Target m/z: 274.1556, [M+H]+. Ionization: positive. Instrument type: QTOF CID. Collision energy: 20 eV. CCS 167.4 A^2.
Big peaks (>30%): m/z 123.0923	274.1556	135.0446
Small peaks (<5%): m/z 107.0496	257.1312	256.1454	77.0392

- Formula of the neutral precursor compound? C15H19N3O2
- Name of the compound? N-[2-(1,5-dimethyl-1H-pyrazol-3-yl)ethyl]-3-methoxybenzamide
- Tentative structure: C(Cc1cc(C)n(C)n1)NC(=O)c1cccc(OC)c1
